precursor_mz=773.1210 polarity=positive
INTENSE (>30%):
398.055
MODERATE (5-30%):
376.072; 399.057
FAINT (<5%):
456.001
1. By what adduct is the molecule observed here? [2M+Na]+
2. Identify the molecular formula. C18H12F3N3OS
3. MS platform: Bruker timsTOF Pro 2
4. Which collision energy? 40 eV
5. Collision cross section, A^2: 242.1
